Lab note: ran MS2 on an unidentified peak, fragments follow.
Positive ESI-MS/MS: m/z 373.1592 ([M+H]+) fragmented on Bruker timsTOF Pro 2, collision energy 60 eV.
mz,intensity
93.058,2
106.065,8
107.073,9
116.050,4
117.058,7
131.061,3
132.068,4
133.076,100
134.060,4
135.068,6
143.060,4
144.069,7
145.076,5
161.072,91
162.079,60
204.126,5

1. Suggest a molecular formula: C20H24N2O3S
2. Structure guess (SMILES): CCCN1C(=O)CCc2cc(NS(=O)(=O)c3ccc(C)c(C)c3)ccc21
3. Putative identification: 3,4-dimethyl-N-(2-oxo-1-propyl-1,2,3,4-tetrahydroquinolin-6-yl)benzene-1-sulfonamide
